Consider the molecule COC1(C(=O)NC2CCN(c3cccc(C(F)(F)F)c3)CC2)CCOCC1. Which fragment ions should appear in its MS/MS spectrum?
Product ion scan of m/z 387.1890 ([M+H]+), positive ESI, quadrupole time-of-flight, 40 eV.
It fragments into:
| m/z | rel. int. | ion |
|---|---|---|
| 85.0657 | 40 | C5H9O+ |
| 115.0760 | 82 | C6H11O2+ |
| 174.0532 | 37 | C8H7F3N+ |
| 200.0689 | 71 | C10H9F3N+ |
| 226.0846 | 143 | C12H11F3N+ |
| 228.1005 | 999 | C12H13F3N+ |
| 325.1533 | 51 | C17H20F3N2O+ |
